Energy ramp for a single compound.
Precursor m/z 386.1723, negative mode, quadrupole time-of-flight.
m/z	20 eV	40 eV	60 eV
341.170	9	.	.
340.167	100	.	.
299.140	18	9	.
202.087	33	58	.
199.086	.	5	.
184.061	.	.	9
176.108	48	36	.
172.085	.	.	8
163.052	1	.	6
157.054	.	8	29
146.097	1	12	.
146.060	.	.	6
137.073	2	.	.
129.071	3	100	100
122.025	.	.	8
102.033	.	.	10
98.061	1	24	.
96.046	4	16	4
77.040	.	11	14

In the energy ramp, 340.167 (C19H22N3O3-) starts as the base peak and 129.071 (C10H9-) ends as it.
adduct: [M+HCOO]-
formula: C19H23N3O3
smiles: Cc1noc(C2CC2)c1NC(=O)NC(c1ccccc1)C1CCCO1
